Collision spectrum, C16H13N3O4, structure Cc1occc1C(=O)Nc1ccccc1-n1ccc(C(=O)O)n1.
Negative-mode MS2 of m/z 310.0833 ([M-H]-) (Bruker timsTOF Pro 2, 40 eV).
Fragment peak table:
     Ion m/z Relative [%]   annotation
      81.033            4       C5H5O-
     117.045          100
     133.040           15
     158.072            7      C9H8N3-
     169.076            9
     184.051            7    C10H6N3O-
     197.073            8
Collision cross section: 253.7
